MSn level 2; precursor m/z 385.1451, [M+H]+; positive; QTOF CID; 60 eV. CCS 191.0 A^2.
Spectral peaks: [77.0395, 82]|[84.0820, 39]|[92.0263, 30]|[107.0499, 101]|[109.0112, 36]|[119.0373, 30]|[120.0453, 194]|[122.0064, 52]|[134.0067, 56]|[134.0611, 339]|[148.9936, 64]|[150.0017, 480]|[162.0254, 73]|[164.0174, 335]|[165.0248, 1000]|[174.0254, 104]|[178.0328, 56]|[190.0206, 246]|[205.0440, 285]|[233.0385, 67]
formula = C18H20N6O2S
smiles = c1nc(C2CCCCN2C(=O)c2csc(Nc3ccc(OC)cc3)n2)n[nH]1
